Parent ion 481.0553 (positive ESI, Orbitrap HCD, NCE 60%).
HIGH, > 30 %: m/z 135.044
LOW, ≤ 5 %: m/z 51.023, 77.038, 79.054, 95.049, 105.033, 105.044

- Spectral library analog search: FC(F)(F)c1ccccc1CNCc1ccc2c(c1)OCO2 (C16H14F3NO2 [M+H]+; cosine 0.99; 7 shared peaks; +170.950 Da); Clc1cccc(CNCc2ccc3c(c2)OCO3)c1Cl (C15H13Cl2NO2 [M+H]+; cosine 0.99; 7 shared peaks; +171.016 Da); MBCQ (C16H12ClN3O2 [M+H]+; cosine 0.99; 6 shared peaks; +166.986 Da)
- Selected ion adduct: [M+H]+
- Which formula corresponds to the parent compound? C20H20N2O6S3
- Elemental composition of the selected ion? C20H21N2O6S3+
- Formula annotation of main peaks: 135.044 C8H7O2+, 95.049 C6H7O+, 79.054 C6H7+
- What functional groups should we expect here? sulfone; benzene ring; thiazole
- Structural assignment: CCS(=O)(=O)c1nc(S(=O)(=O)c2ccc(C)cc2)c(NCc2ccc3c(c2)OCO3)s1
